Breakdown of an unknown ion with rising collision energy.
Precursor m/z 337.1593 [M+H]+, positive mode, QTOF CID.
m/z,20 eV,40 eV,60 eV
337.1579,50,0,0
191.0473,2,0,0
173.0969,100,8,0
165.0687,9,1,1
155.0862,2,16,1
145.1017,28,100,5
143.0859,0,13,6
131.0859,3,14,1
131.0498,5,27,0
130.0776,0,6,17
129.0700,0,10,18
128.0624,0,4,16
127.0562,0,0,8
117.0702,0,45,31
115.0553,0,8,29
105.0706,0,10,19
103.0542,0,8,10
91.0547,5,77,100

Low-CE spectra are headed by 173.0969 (C12H13O+); high-CE spectra are headed by 91.0547 (C7H7+).
Which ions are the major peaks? 173.0969 C12H13O+, 155.0862 C12H11+, 145.1017 C11H13+, 143.0859 C11H11+, 131.0859 C10H11+, 131.0498 C9H7O+, 130.0776 C10H10+, 129.0700 C10H9+. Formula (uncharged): C17H24N2O3S. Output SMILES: c1cccc(CCC2(C(=O)N3CCC(NS(C)(=O)=O)C3)CC2)c1.
